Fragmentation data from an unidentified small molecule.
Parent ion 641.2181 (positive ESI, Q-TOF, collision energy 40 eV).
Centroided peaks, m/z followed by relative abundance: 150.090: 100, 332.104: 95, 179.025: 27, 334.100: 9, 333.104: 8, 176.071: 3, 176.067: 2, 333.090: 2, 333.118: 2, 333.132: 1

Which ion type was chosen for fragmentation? [2M+Na]+
MONOISOTOPIC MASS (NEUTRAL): 309.1147
Assign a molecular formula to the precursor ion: C28H38N6NaO6S2+
Fragment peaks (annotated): 179.025 C6H8N2NaOS+
Write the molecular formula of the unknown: C14H19N3O3S
Structural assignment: n1c(NC(=O)NC2CC(CO)C3CC23)sc2c1CCOC2
